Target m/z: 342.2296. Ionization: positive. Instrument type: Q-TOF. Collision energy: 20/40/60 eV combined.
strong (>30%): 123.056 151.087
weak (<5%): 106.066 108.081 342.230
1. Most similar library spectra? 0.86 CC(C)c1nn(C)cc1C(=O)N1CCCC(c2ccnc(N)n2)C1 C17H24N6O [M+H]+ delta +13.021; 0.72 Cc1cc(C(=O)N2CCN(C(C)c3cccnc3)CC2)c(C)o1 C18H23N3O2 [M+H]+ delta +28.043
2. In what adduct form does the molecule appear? [M+H]+
3. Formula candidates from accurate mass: C19H27N5O (+2.2 ppm), C14H27F4N5 (+6.1 ppm), C16H31N5OS (-7.6 ppm); 17 CHNOPSFCl formulas within 10 ppm
4. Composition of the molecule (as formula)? C19H27N5O
5. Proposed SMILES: CCn1nc(C)c(C(=O)N2CCN(C(C)c3cccnc3)CC2)c1C
6. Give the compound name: 1-(1-ethyl-3,5-dimethyl-1H-pyrazole-4-carbonyl)-4-[1-(pyridin-3-yl)ethyl]piperazine
